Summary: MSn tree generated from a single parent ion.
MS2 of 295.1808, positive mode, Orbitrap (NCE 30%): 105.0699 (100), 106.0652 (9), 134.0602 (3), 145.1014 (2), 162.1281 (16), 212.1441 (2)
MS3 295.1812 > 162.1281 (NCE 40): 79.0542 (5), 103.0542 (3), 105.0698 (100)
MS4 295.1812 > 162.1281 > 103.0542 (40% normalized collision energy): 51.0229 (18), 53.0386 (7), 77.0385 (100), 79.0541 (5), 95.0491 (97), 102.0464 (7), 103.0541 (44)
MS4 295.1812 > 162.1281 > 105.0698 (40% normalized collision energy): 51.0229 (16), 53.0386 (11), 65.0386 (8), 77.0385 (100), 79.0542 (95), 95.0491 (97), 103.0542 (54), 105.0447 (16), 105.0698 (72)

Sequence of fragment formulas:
C19H23N2O+ -(C8H7NO)-> C11H16N+ -(C3H9N)-> C8H7+
C19H23N2O+ -(C8H7NO)-> C11H16N+ -(C3H7N)-> C8H9+
Adduct: [M+H]+
Formula: C19H22N2O
Smiles: Cc1ccccc1CN(C(=O)c1[nH]ccc1C1CC1)C1CC1
